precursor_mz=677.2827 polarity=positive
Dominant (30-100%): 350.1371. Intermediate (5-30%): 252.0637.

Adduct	[2M+Na]+
Formula	C19H21NO4
Fragments	350.1371 C19H21NNaO4+; 252.0637 C13H11NNaO3+
Groups	ester; benzene ring
Smiles	CC(OC(=O)c1nc(-c2ccccc2)oc1C1CC1)C1CCOC1
Instrument	Bruker timsTOF Pro 2
Collision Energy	20/40/60 eV combined
Ccs	251.3
